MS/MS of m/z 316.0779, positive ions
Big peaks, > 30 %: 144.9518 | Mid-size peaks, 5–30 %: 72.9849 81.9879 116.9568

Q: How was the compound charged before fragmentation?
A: [M+H]+
Q: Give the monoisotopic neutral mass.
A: 315.0696
Q: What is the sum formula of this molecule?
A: C14H18ClNO3S
Q: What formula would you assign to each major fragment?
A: 144.9518 C5H2ClOS+; 116.9568 C4H2ClS+; 81.9879 C4H2S+
Q: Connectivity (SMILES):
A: CC(C)(C(=O)O)C1CCCN(C(=O)c2ccsc2Cl)C1
Q: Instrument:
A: Bruker timsTOF Pro 2
Q: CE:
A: 60 eV
Q: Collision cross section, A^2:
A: 165.3
